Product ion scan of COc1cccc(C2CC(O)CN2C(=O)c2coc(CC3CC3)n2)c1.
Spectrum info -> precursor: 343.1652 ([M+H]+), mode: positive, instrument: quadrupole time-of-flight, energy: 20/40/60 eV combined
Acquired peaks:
30-100%	144.058 [C10H8O+],150.056 [C8H8NO2+],159.081 [C11H11O+]
5-30%	115.055 [C9H7+],116.063 [C9H8+],127.055 [C10H7+],167.082 [C8H11N2O2+],168.067,209.093 [C10H13N2O3+],325.154 [C19H21N2O3+]
0-5%	122.061 [C7H8NO+],129.070 [C10H9+]
Collision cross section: 264.6
